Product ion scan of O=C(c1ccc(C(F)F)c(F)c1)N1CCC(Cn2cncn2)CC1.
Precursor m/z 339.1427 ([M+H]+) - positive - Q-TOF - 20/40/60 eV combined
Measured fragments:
123.1173 (22), 125.0203 (20), 145.0266 (521), 173.0221 (999), 270.1105 (385)
339.1431 (276)
